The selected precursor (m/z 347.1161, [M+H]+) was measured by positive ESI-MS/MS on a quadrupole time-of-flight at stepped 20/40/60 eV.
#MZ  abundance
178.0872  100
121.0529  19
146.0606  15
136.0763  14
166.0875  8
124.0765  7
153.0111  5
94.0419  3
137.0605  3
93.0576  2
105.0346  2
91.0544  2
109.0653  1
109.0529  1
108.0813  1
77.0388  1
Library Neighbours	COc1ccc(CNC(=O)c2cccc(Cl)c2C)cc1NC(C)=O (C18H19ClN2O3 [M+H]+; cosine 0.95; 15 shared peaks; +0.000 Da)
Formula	C18H19ClN2O3
Fragments	178.0872 C10H12NO2+; 166.0875 C9H12NO2+; 153.0111 C8H6ClO+; 146.0606 C9H8NO+; 136.0763 C8H10NO+; 124.0765 C7H10NO+
Groups	amide; methoxy; benzene ring; aryl chloride
Smiles	c1cc(C)cc(Cl)c1C(=O)NCc1ccc(OC)c(NC(C)=O)c1
Name	2-chloro-N-[(3-acetamido-4-methoxyphenyl)methyl]-4-methylbenzamide
